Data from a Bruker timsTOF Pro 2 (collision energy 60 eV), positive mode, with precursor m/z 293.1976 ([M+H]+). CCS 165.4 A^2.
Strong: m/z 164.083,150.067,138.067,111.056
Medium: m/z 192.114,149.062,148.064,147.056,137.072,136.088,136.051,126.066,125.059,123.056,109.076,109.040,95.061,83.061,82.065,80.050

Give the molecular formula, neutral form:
C15H24N4O2
Please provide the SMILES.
CC1OCCC1NC1CCCN(c2nccn(C)c2=O)C1
